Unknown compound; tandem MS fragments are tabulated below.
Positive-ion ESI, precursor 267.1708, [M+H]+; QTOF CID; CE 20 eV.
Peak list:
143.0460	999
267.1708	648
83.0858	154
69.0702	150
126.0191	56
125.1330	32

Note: [M+H]+ assumed; M = 267.1708 - 1.0073 = 266.1635 Da.
Note: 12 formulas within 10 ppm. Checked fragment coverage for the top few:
C14H22N2O3 +1.8 ppm, 100%
C12H24F2N2S +2.6 ppm, 100%
C9H23ClN6O +5.0 ppm, 100%
Equal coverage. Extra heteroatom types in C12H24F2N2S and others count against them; C14H22N2O3 stands (+1.8 ppm, RDBE 5).
With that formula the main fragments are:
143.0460 C5H7N2O3+, loss of C9H16
126.0191 C5H4NO3+, loss of C9H19N
125.1330 C9H17+, loss of C5H6N2O3
83.0858 C6H11+, loss of C8H12N2O3
69.0702 C5H9+, loss of C9H14N2O3
Suggested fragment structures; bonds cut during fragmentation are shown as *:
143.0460 *NC(=O)c1cc(OC)no1
126.0191 *C(=O)c1cc(OC)no1
125.1330 *CC1(C)CCCCCC1
83.0858 *CCCCCC*
Formula C14H22N2O3 - structure COc1cc(C(=O)NCC2(C)CCCCCC2)on1.
